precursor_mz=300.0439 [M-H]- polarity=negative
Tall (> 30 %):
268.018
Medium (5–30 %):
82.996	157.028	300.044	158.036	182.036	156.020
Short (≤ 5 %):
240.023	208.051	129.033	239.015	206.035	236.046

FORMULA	C14H11N3O3S
PRECURSOR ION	C14H10N3O3S-
SMILES	COC(=O)Nc1nc2ccc(C(=O)c3cccs3)cc2[nH]1
NAME	nocodazole
INSTRUMENT	Orbitrap ID-X, MSn scans merged into one pseudo-MS2
COLLISION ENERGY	merged NCE 20/30/40/60
